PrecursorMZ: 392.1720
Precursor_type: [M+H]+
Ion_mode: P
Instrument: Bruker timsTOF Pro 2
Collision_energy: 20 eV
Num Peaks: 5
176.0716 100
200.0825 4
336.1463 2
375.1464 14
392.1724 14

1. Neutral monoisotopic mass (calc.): 391.1644
2. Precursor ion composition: C21H22N5O3+
3. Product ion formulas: 375.1464 C21H19N4O3+; 200.0825 C11H10N3O+; 176.0716 C10H10NO2+
4. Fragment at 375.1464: C21H19N4O3+
5. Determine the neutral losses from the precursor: H3N (ammonia) to 375.1464
6. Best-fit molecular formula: C21H21N5O3
7. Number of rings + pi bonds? 14
8. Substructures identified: amide, benzene ring, pyrazole
9. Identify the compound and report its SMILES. NC(=O)c1ccc(-n2cc(C)cn2)c(NC(=O)c2cccc(NC(=O)CC)c2)c1
